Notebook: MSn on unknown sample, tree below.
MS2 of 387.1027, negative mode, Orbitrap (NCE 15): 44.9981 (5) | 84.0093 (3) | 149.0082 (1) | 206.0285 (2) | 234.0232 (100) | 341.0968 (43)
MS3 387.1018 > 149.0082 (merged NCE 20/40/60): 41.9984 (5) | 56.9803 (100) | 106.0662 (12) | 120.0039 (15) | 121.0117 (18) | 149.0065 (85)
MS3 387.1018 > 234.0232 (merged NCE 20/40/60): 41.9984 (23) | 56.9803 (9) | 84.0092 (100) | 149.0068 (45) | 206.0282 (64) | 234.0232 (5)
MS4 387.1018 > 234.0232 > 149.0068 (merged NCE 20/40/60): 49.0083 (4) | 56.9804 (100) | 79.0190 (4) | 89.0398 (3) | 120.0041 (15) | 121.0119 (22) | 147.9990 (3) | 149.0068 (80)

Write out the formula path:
C19H19N2O5S- -(C8H11NO2)-> C11H8NO3S- -(C3H3NO2)-> C8H5OS-
1. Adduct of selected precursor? [M+HCOO]-
2. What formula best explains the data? C18H18N2O3S
3. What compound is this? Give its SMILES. Cc1ccccc1NC(=O)NCC(O)c1ccc(-c2ccco2)s1
